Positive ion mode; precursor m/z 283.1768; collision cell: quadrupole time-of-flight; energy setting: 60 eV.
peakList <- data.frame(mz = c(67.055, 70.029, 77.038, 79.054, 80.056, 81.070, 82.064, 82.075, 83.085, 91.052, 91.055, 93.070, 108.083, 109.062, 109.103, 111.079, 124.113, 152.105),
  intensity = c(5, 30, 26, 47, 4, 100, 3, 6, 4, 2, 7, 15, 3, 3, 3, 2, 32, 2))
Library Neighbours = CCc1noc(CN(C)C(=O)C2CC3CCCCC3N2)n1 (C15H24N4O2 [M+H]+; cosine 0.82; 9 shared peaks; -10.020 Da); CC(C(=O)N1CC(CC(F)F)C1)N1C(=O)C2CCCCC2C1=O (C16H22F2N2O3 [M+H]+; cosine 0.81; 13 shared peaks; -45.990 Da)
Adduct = [M+H]+
Formula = C13H22N4O3
Fragments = 124.113 C8H14N+; 81.070 C6H9+; 79.054 C6H7+; 77.038 C6H5+; 70.029 C3H4NO+
Rdbe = 5
Smiles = COCc1noc(C(C)NC2CCCCC2C(N)=O)n1
